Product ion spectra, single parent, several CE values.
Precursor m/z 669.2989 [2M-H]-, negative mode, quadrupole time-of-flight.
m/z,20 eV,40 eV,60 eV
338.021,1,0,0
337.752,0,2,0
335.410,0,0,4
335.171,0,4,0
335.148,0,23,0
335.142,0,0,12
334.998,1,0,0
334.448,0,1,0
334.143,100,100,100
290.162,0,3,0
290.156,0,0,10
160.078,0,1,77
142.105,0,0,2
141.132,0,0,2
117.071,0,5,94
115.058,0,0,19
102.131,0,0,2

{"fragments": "334.143 C21H20NO3-; 160.078 C10H10NO-; 117.071 C9H9-; 115.058 C9H7-", "formula": "C21H21NO3", "smiles": "O=C(O)C1CN(C(=O)c2cccc3c2CCC3)CC1c1ccccc1"}
